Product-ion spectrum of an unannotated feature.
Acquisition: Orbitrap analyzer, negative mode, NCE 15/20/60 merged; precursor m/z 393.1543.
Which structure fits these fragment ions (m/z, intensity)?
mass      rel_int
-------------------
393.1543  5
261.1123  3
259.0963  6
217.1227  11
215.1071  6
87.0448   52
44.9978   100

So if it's [M+HCOO]-, the molecule itself is 393.1543 - 44.9982 = 348.1561 Da.
At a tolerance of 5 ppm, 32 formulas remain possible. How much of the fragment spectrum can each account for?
C20H25FO2S +0.5 ppm, 100%
C19H24O6 -3.4 ppm, 100%
C15H20N6O4 +4.3 ppm, 100%
Equal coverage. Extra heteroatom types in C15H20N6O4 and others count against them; C19H24O6 stands (-3.4 ppm, RDBE 8).
Interpreting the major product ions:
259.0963 C15H15O4-, loss of C5H10O4
217.1227 C14H17O2-, loss of C6H8O6
215.1071 C14H15O2-, loss of C6H10O6
87.0448 C4H7O2-, loss of C16H18O6
44.9978 CHO2-, loss of C19H24O6
The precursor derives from tagitinin C (C19H24O6), SMILES C=C1C(=O)OC2C=C(C)C(=O)C=CC(C)(O)CC(OC(=O)C(C)C)C12.
Assigned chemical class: Lipids and lipid-like molecules > Prenol lipids > Terpene lactones
Commonly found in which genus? Tithonia
